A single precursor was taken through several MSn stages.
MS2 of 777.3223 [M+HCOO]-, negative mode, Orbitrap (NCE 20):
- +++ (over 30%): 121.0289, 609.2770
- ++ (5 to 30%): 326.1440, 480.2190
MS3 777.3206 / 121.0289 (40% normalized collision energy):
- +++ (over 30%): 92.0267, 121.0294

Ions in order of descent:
C37H45N8O11-, minus C30H40N8O9 gives C7H5O2-
Formula	C36H44N8O9
Class	Carboxylic acids and derivatives / Amino acids, peptides, and analogues
Np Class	Amino acids and Peptides; Oligopeptides
Smiles	CC(C)C1NC(=O)CNC(=O)C2CCCN2C(=O)C(Cc2c[nH]c3ccccc23)NC(=O)CNC(=O)C(C(O)c2ccc(O)cc2)NC(=O)CNC1=O
